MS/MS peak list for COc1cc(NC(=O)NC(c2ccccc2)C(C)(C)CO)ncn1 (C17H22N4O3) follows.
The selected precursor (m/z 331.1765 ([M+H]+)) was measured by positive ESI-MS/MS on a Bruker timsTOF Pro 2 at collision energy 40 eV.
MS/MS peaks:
mz,intensity,formula
77.0394,6,C6H5+
79.0554,6,C6H7+
85.0406,18,
91.0547,50,C7H7+
103.0548,6,
105.0704,100,
111.0193,22,
117.0705,8,C9H9+
126.0668,76,C5H8N3O+
145.1018,10,C11H13+
152.0461,87,C6H6N3O2+
169.0727,17,C6H9N4O2+
